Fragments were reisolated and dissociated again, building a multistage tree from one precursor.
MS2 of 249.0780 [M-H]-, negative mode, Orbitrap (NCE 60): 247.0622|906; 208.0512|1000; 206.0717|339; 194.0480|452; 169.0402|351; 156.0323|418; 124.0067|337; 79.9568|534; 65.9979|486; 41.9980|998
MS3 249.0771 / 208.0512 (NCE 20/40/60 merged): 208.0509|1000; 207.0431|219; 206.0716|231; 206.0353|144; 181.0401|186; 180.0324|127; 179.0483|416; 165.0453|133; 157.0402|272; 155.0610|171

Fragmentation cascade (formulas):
C14H9N4O-, minus C2H3N gives C12H6N3O-
{"formula": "C14H10N4O", "name": "Olprinone", "smiles": "Cc1[nH]c(=O)c(C#N)cc1-c1ccc2nccn2c1"}
